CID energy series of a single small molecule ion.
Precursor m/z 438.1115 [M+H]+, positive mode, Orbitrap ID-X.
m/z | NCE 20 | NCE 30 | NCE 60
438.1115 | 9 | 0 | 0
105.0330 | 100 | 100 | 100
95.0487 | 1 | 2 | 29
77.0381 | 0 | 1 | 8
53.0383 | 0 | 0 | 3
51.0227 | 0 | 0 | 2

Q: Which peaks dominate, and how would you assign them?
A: 105.0330 C7H5O+
Q: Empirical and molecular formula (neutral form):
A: C22H19N3O5S
Q: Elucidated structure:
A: c1ccc2c(c1)C(Nc1cc(OC)c(NC(=O)c3ccccc3)cc1OC)=NS2(=O)=O
